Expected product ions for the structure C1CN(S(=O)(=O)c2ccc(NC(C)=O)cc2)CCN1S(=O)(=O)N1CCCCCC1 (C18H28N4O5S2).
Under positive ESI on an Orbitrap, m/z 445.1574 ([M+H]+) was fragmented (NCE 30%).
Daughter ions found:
m/z 83.060|56 (C4H7N2+), 84.068|27 (C4H8N2+), 85.076|7 (C4H9N2+), 98.096|27 (C6H12N+), 100.112|15 (C6H14N+), 108.044|4, 134.059|8 (C8H8NO+), 156.011|15 (C6H6NO2S+), 162.058|43 (C6H12NO2S+), 198.021|100 (C8H8NO3S+), 248.142|3 (C10H22N3O2S+), 282.091|15 (C12H16N3O3S+), 297.127|9, 310.089|3 (C10H20N3O4S2+), 403.146|6 (C16H27N4O4S2+), 445.157|9 (C18H29N4O5S2+).
